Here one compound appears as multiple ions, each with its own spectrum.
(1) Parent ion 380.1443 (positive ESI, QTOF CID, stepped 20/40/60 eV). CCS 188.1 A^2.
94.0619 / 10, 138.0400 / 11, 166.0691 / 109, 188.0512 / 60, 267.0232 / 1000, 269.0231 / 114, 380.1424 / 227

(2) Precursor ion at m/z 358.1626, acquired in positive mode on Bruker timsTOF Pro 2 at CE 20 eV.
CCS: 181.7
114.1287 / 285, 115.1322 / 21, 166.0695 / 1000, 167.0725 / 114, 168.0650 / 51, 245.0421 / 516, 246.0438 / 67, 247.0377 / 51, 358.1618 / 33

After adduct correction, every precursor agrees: 357.1551 from 380.1443 as [M+Na]+; 357.1553 from 358.1626 as [M+H]+.
Write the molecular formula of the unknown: C16H27N3O2S2
Fragment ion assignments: from the [M+H]+ precursor, 245.0421 C9H13N2O2S2+, 166.0695 C9H12NS+, 114.1287 C7H16N+
Structure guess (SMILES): Cc1csc(C2(NS(=O)(=O)N(C)C3CCCCC3)CCCC2)n1
